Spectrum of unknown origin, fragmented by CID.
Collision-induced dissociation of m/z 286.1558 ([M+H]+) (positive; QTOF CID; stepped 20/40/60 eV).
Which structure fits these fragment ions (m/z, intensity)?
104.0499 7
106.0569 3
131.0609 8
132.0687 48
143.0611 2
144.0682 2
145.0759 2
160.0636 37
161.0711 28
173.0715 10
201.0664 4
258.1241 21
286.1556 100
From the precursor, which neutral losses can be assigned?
C2H4 (ethylene) to 258.1241
State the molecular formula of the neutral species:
C16H19N3O2
Functional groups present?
amide, benzene ring, imidazole
Top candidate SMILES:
O=C(COc1cccc(-n2ccnc2)c1)NCC1CCC1
Name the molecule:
N-(cyclobutylmethyl)-2-[3-(1H-imidazol-1-yl)phenoxy]acetamide
